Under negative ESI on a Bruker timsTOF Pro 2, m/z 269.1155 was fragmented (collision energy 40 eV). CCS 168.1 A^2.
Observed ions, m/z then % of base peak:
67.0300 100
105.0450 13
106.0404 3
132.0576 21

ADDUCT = [M-H]-
NEUTRAL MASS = 270.1229
FORMULA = C13H14N6O
PRECURSOR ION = C13H13N6O-
GROUPS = amide; pyridine; imidazole
SMILES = Cn1cnc2cc(C(=O)NCCn3ccnc3)cnc21
